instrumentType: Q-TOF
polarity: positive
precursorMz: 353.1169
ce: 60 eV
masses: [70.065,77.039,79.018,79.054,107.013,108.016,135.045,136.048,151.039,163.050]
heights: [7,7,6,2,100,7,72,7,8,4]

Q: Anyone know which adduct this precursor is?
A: [M+H]+
Q: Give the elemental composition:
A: C16H20N2O5S
Q: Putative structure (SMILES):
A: C=CCNC(=O)C1CCCN1S(=O)(=O)c1ccc2c(c1)OCCO2
Q: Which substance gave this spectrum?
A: 1-(2,3-dihydro-1,4-benzodioxine-6-sulfonyl)-N-(prop-2-en-1-yl)pyrrolidine-2-carboxamide
